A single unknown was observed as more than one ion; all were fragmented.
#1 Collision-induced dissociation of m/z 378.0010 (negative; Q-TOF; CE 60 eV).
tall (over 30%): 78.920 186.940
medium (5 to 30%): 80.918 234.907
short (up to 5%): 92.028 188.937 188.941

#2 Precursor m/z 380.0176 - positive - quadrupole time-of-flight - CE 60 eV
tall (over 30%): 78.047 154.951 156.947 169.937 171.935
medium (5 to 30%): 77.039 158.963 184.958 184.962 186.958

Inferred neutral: 379.0083 from 378.0010 as [M-H]-; 379.0103 from 380.0176 as [M+H]+
- Candidate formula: C13H18BrNO5S
- Assign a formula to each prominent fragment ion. from the [M+H]+ precursor, 169.937 C6H3BrO+, 154.951 C6H4Br+, 78.047 C6H6+, 77.039 C6H5+
- Compound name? 3-(N-ethyl-4-bromo-3-methoxybenzenesulfonamido)-2-methylpropanoic acid
- Structure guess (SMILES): OC(=O)C(C)CN(CC)S(=O)(=O)c1ccc(Br)c(OC)c1
